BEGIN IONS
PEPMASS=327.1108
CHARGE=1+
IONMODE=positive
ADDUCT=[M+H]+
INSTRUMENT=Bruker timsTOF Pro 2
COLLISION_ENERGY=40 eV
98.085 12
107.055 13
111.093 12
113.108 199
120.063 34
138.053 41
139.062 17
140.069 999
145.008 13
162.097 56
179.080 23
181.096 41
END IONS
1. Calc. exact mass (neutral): 326.1024
2. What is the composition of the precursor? C11H18F3N4O2S+
3. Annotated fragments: 181.096 C7H12F3N2+; 140.069 C5H9F3N+; 138.053 C5H7F3N+; 120.063 C5H8F2N+; 113.108 C6H13N2+
4. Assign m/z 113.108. C6H13N2+
5. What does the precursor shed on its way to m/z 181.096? C4H6N2O2S
6. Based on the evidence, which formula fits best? C11H17F3N4O2S
7. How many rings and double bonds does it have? 4
8. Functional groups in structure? tertiary amine, sulfonamide, piperazine, pyrazole, trifluoromethyl
9. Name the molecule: 1-[(1-methyl-1H-pyrazol-5-yl)sulfonyl]-4-(1,1,1-trifluoropropan-2-yl)piperazine
10. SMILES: CC(N1CCN(S(=O)(=O)c2ccnn2C)CC1)C(F)(F)F
